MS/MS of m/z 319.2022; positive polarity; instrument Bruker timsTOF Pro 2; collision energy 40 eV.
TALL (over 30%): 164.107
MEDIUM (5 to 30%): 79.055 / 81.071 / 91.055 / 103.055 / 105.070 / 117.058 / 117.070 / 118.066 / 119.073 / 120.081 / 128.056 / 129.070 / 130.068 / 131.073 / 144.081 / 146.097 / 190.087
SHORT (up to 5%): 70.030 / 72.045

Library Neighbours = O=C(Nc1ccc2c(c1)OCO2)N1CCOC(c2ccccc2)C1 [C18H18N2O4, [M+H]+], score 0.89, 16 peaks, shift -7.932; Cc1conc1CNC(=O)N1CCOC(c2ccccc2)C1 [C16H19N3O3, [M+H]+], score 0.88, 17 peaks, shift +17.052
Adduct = [M+H]+
Neutral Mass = 318.1943
Candidate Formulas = C18H26N2O3 (+1.8 ppm), C16H28F2N2S (+2.5 ppm), C13H26F4N2O2 (+5.9 ppm); 17 CHNOPSFCl formulas within 10 ppm
Formula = C18H26N2O3
Diagnostic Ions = 91.055 = benzyl/tropylium
Rdbe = 7
Smiles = COC1CCC(NC(=O)N2CCOC(c3ccccc3)C2)CC1
